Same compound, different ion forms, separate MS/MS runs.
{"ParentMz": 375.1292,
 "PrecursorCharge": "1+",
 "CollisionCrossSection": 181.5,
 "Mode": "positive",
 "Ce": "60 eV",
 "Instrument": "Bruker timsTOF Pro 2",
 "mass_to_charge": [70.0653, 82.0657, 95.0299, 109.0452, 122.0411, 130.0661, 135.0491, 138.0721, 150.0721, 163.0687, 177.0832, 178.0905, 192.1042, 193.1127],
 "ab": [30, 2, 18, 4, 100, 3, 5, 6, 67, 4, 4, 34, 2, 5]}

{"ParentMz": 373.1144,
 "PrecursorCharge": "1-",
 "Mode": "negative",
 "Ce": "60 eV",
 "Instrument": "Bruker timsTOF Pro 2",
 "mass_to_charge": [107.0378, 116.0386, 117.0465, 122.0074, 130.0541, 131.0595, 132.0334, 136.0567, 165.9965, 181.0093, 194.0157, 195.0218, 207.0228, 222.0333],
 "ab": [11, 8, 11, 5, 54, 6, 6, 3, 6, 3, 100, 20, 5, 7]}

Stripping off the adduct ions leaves 374.1219 from 375.1292 as [M+H]+, 374.1217 from 373.1144 as [M-H]-.
Q: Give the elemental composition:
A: C18H19FN4O2S
Q: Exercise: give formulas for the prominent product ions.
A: from the [M-H]- precursor, 222.0333 C9H8N3O2S-; 194.0157 C8H6N2O2S-; 165.9965 C7H4NO2S-; 130.0541 C8H6N2-; 122.0074 C6H4NS-
Q: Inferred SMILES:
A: O=S1(=O)NC(CN2CCN(c3ccc(F)cc3)CC2)=Nc2ccccc21
